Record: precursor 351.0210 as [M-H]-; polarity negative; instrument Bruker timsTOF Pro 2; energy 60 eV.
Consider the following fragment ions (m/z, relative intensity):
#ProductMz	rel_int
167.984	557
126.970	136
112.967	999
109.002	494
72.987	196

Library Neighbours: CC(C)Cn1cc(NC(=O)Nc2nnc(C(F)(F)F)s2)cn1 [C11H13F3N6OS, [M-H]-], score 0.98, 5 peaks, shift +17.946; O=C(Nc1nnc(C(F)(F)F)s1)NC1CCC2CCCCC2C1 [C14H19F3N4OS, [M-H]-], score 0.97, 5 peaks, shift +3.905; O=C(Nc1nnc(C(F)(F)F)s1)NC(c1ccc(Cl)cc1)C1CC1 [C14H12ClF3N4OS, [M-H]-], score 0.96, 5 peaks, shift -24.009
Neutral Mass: 352.0276
Candidate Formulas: C19H7F3N2S (+0.2 ppm), C11H11F3N4O2S2 (+2.1 ppm), C8H15F2N2O7PS (-6.5 ppm), C13H10ClFN6OS (-7.6 ppm), C21H5F5 (-8.1 ppm); 149 CHNOPSFCl formulas within 10 ppm
Formula: C11H11F3N4O2S2
Fragments: 167.984 C3HF3N3S-
Rdbe: 7
Smiles: O=C(Nc1nnc(C(F)(F)F)s1)NC(CCO)c1cccs1
